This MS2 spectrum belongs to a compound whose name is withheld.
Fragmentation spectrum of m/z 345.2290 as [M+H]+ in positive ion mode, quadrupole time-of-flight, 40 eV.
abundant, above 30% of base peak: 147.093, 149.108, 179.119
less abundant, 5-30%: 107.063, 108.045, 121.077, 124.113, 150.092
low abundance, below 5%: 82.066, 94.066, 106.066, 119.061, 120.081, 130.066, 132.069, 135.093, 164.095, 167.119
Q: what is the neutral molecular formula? C19H28N4O2
Identify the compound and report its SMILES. COCCn1ncc2c1C(NC(=O)c1ccn(C(C)C)c1C)CCC2
